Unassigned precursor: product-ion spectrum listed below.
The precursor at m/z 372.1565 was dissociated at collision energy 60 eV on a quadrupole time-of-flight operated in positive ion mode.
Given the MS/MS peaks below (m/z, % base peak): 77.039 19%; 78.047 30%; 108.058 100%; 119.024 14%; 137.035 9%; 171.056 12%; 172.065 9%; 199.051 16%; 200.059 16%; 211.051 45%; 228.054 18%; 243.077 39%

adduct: [M+H]+
neutral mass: 371.1481
precursor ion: C19H22N3O5+
fragments: 243.077 C13H11N2O3+, 211.051 C12H7N2O2+, 108.058 C5H6N3+
diagnostic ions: 77.039 = phenyl
formula: C19H21N3O5
rdbe: 11
groups: carboxylic acid; methoxy; urea; benzene ring; pyridine; piperidine
smiles: c1cc(Oc2ccc(NC(=O)N3CCCC(C(=O)O)C3)cn2)ccc1OC
